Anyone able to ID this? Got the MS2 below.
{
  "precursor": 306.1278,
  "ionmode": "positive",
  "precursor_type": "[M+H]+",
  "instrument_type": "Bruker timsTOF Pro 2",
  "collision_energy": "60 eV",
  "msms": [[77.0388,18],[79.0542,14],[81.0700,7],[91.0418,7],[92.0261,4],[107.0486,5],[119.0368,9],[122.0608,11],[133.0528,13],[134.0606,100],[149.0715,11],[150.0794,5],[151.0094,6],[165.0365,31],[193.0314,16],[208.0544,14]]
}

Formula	C15H19N3O2S
Smiles	COc1ccc(-c2nc(SCC3CCCCO3)n[nH]2)cc1
